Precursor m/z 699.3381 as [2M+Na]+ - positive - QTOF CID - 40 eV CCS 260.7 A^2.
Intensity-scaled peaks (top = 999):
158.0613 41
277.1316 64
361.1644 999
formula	C19H22N4O2
rdbe	11
smiles	C1(NC(=O)c2cn(C)c3ccccc23)(c2noc(C)n2)CCCCC1
